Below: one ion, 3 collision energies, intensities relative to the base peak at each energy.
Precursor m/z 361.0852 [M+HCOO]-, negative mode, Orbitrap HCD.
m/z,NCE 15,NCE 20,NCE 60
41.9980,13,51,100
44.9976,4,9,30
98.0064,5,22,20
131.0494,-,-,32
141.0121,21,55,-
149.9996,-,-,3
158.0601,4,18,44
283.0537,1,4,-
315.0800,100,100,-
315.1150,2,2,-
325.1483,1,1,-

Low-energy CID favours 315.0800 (C16H15N2O3S-), whereas high-energy CID favours 41.9980 (CNO-).
FRAGMENTS	315.0800 C16H15N2O3S-, 158.0601 C10H8NO-, 141.0121 C5H5N2OS-, 131.0494 C9H7O-, 98.0064 C4H4NS-, 41.9980 CNO-
FORMULA	C16H16N2O3S
SMILES	COC(CNC(=O)Nc1cccs1)c1cc2ccccc2o1
